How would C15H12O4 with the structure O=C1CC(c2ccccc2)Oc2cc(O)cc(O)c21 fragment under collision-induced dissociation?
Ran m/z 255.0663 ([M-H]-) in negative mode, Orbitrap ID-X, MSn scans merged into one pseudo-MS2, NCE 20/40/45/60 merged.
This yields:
strong (>30%): 255.0652 [C15H11O4-]
medium (5-30%): 41.0031 [C2HO-] 63.0238 [C5H3-] 65.0031 68.9981 [C3HO2-] 83.0136 107.0137 [C6H3O2-] 145.0657 151.0036 [C7H3O4-] 171.0450 213.0551 [C13H9O3-]
weak (<5%): 101.0397 [C8H5-] 169.0657 [C12H9O-] 185.0608 [C12H9O2-] 187.0762 [C12H11O2-] 211.0758 [C14H11O2-]
